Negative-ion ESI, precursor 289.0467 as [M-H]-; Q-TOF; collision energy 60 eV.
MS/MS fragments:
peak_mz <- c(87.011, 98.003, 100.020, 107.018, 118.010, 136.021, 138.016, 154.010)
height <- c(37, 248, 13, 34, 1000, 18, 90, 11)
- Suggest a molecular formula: C11H12F2N2O3S
- Candidate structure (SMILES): CCC(CO)NS(=O)(=O)c1c(F)cc(C#N)cc1F
